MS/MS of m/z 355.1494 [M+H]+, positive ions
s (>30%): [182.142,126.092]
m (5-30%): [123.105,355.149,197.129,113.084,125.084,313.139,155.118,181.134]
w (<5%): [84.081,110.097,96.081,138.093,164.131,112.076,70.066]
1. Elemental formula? C17H23FN2O3S
2. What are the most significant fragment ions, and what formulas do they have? 313.139 C15H22FN2O2S+, 182.142 C10H18N2O+, 155.118 C8H15N2O+, 126.092 C7H12NO+, 125.084 C7H11NO+, 123.105 C8H13N+, 113.084 C6H11NO+, 84.081 C5H10N+
3. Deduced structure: CC(=O)N(CC1CCCN1S(=O)(=O)c1ccc(C)cc1F)C1CC1
4. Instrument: Bruker timsTOF Pro 2
5. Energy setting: 20 eV
6. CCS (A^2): 176.3
